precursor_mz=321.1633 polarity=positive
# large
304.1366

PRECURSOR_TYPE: [M+H]+
Candidate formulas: C17H24N2O2S (+0.5 ppm), C10H24N8S2 (-1.6 ppm), C16H26ClFO3 (+1.8 ppm), C12H24F4N2OS (+4.6 ppm), C15H29O3PS (-4.6 ppm); 15 CHNOPSFCl formulas within 5 ppm
So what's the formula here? C17H24N2O2S
Proposed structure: NC(=O)c1c(NC(=O)CCC2CCCC2)sc2c1CCCC2
MS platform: Orbitrap ID-X
Which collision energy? NCE 15
